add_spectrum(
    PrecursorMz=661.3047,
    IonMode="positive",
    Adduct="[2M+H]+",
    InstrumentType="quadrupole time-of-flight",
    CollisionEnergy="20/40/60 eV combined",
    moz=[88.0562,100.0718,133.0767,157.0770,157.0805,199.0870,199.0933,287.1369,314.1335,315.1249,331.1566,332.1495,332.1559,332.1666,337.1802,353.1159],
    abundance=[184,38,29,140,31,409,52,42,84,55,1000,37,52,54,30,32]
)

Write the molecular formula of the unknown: C17H19FN4O2. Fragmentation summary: 331.1566 C17H20FN4O2+, 199.0870 C12H11N2O+, 88.0562 C4H7FN+. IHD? 10. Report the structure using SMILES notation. NC(=O)C1CC(F)CN1C(=O)CCc1cnn(-c2ccccc2)c1.
